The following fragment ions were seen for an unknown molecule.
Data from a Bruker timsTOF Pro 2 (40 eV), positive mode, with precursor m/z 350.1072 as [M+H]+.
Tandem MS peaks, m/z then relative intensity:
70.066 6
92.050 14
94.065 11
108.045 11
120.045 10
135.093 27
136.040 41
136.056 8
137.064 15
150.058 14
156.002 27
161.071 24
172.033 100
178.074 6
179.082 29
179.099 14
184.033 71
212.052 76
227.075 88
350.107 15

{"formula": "C17H17ClFN3O2", "smiles": "c1cnc(CN2CCN(c3ccc(F)cc3Cl)CC2)c(C(=O)O)c1"}
